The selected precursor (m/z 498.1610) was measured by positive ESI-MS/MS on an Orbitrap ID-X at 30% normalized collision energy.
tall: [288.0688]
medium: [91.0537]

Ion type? [M+H]+
Anyone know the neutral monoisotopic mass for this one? 497.1540
Predicted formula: C26H28ClN3O3S
Give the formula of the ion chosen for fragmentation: C26H29ClN3O3S+
Structural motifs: amide, aniline nitrogen, sulfonamide, benzene ring, piperazine, aryl chloride
Identify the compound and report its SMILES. Cc1ccc(Cl)cc1N1CCN(C(=O)c2ccc(N(Cc3ccccc3)S(C)(=O)=O)cc2)CC1
